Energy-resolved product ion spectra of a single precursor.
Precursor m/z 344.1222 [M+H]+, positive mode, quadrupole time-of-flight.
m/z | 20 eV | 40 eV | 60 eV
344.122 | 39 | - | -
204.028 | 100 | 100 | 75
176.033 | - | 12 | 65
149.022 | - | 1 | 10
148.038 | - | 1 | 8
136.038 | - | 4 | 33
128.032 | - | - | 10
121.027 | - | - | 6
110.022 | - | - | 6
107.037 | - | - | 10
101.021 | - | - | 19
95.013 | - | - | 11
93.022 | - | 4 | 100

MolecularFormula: C15H16F3N3O3. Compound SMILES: C1CCN(C(=O)c2ccc(OCC(F)(F)F)nc2)C2CNC(=O)C12.
